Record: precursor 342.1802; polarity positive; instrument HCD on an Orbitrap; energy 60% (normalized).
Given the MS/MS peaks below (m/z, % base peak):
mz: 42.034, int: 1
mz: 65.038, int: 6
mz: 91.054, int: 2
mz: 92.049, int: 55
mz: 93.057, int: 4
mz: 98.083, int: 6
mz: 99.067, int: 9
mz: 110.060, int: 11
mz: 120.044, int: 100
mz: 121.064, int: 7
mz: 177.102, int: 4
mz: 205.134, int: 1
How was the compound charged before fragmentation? [M+H]+. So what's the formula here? C19H23N3O3. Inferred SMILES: Cc1cccc(OCC(=O)NCCCNC(=O)c2ccc(C)nc2)c1.
